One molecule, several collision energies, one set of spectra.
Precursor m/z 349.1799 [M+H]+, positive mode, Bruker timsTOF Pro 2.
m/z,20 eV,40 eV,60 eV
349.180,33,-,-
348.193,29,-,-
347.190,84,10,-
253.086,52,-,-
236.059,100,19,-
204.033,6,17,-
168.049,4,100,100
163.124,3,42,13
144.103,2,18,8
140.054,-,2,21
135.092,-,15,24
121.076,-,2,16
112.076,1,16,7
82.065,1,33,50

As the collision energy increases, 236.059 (C8H14NO5S+) gives way to 168.049 (C8H10NOS+) as the dominant ion.
FORMULA: C15H28N2O5S
SMILES: COC1CC(CO)N(C(=O)CS(=O)(=O)NC2CCC(C)CC2)C1
